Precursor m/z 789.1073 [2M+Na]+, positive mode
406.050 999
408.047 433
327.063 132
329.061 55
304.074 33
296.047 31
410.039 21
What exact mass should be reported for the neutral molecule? 383.0594. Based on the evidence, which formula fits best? C17H18ClNO5S. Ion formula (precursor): C34H36Cl2N2NaO10S2+. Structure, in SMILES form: COc1ccc(Cl)c2c1N(C(=O)c1ccc(CS(C)(=O)=O)o1)CCC2. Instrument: Bruker timsTOF Pro 2. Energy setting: stepped 20/40/60 eV. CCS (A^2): 271.5.
